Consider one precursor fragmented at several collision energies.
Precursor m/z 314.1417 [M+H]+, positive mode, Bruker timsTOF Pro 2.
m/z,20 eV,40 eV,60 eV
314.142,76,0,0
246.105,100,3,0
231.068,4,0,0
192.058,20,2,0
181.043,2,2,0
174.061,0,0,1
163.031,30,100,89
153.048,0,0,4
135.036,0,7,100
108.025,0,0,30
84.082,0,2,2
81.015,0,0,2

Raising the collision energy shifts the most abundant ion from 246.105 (C13H13FN3O+) to 135.036 (C7H4FN2+).
Can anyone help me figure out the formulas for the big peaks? 246.105 C13H13FN3O+; 192.058 C9H7FN3O+; 163.031 C8H4FN2O+; 135.036 C7H4FN2+
State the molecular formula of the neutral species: C16H16FN5O
Top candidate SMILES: O=C(c1cc(F)cc2[nH]cnc12)N1CCCC(n2ccnc2)C1
